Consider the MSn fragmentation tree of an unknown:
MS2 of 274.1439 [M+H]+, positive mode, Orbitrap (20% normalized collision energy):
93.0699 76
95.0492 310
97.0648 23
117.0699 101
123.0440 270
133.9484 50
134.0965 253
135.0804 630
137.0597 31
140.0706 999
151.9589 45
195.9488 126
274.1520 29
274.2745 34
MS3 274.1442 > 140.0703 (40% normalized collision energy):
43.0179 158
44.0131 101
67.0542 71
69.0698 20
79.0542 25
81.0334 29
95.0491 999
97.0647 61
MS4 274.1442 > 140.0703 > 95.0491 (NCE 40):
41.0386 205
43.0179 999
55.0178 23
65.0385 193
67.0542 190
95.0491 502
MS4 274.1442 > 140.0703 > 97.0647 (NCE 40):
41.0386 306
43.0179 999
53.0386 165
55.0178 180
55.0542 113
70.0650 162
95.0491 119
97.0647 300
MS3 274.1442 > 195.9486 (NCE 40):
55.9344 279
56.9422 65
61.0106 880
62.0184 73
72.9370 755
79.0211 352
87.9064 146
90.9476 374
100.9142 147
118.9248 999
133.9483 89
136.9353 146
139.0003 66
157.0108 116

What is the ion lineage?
C16H20NO3+ -(C9H10O)-> C7H10NO2+ -(CH3NO)-> C6H7O+
C16H20NO3+ -(C9H10O)-> C7H10NO2+ -(CHNO)-> C6H9O+
1. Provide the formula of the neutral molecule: C16H19NO3
2. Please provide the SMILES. Cc1ccc(CC(=O)NC(CO)c2ccccc2C)o1
